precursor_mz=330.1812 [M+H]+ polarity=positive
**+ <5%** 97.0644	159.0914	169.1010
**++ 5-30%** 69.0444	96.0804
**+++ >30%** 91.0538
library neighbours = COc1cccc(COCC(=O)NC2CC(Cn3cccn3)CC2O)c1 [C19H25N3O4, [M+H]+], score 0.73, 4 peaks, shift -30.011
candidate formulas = C18H23N3O3 (-0.1 ppm), C11H23N9OS (-2.1 ppm), C11H29ClN5O2P (-2.5 ppm), C12H24N7O2P (+3.1 ppm), C13H23F4N3O2 (+3.9 ppm); 17 CHNOPSFCl formulas within 5 ppm
formula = C18H23N3O3
diagnostic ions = 91.0538 = benzyl/tropylium
smiles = C1(O)CC(Cn2ccnc2)CC1NC(=O)COCc1ccccc1
instrument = Orbitrap ID-X
collision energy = NCE 45%
